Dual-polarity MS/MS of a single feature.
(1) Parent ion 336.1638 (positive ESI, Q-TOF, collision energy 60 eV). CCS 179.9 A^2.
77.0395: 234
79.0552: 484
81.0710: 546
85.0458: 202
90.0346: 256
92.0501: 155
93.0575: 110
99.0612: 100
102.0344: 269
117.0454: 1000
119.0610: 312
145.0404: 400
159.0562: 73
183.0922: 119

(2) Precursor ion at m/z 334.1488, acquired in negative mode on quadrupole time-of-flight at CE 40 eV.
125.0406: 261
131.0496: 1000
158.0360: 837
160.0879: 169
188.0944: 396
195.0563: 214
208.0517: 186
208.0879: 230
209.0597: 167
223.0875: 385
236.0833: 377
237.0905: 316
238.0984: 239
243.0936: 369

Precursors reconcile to 335.1565 from 336.1638 as [M+H]+, 335.1561 from 334.1488 as [M-H]-.
Formula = C16H19F2N5O
Fragments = from the [M+H]+ precursor, 102.0344 C4H5FNO+, 99.0612 C6H8F+, 85.0458 C5H6F+, 81.0710 C6H9+
Smiles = CCn1nnnc1-c1cccc(NC(=O)CC2CCCC2(F)F)c1
Name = 2-(2,2-difluorocyclopentyl)-N-[3-(1-ethyl-1H-1,2,3,4-tetrazol-5-yl)phenyl]acetamide
